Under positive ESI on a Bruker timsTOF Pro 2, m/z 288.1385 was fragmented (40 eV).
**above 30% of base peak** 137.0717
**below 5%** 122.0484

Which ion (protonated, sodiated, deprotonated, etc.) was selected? [M+H]+. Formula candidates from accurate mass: C12H21N3O3S (+3.0 ppm), C8H20F2N5O2P (-3.6 ppm), C10H23F2N3S2 (+3.8 ppm), C15H17F4N (+5.3 ppm), C9H19F2N3O5 (+6.8 ppm); 26 CHNOPSFCl formulas within 10 ppm. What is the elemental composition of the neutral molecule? C12H21N3O3S. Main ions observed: 137.0717 C7H9N2O+; 122.0484 C6H6N2O+. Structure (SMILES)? CC(C)c1cc(C(=O)NCC(C)(C)S(C)(=O)=O)n[nH]1.
